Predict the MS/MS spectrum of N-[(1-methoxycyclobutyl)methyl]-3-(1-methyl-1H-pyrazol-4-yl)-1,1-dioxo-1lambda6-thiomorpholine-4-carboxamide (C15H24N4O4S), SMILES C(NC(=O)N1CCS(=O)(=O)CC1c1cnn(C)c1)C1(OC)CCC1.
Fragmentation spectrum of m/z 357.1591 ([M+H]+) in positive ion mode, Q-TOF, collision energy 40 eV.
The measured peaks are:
• pic 83.061 / 16
• pic 84.081 / 25
• pic 108.069 / 40
• pic 109.076 / 100
• pic 134.028 / 75
• pic 171.023 / 8
• pic 216.081 / 29
• pic 242.060 / 13
Collision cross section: 183.3
